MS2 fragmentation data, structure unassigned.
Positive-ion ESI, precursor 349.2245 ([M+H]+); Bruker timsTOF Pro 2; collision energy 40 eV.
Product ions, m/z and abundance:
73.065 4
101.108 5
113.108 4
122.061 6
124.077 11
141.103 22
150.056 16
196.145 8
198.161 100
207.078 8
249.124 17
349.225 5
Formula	C18H28N4O3
Smiles	COc1ccccc1NC(=O)C(=O)NCC(C)CN1CCN(C)CC1
